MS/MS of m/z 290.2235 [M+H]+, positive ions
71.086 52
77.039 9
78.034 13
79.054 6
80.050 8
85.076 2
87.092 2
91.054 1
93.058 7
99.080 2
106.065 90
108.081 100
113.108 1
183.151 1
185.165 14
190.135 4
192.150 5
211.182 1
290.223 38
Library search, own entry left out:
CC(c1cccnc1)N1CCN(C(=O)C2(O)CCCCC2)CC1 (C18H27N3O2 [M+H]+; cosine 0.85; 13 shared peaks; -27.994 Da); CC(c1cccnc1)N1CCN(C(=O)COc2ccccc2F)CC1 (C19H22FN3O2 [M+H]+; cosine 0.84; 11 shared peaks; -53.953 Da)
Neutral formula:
C17H27N3O
What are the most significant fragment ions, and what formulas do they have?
185.165 C10H21N2O+; 108.081 C7H10N+; 106.065 C7H8N+; 78.034 C5H4N+; 71.086 C5H11+
Which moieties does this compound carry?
amide, tertiary amine, pyridine, piperazine
Best-matching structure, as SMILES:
CCC(C)(C)C(=O)N1CCN(C(C)c2cccnc2)CC1
MS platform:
Bruker timsTOF Pro 2
Energy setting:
20/40/60 eV combined
CCS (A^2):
175.1
